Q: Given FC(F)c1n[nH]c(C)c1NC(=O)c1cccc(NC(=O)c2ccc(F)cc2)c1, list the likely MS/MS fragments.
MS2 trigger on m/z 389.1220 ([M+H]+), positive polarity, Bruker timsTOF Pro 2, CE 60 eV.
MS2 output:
    74.0155 ... 43
    75.0233 ... 65
    95.0295 ... 593
    123.0244 ... 1000
